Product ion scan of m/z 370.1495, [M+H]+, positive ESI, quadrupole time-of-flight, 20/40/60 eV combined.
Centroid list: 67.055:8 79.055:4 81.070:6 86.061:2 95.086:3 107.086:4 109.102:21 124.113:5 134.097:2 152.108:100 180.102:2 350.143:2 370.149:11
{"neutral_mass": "369.1413", "precursor_ion": "C16H19F3N5O2+", "fragments": "152.108 C9H14NO+, 124.113 C8H14N+, 109.102 C8H13+, 81.070 C6H9+, 67.055 C5H7+", "formula": "C16H18F3N5O2", "rdbe": "9", "groups": "lactam; pyrazole; trifluoromethyl", "name": "3-cyclopentyl-3-{3-[1-methyl-3-(trifluoromethyl)-1H-pyrazol-4-yl]-1,2,4-oxadiazol-5-yl}pyrrolidin-2-one", "smiles": "O=C1NCCC1(c1nc(-c2cn(C)nc2C(F)(F)F)no1)C1CCCC1"}
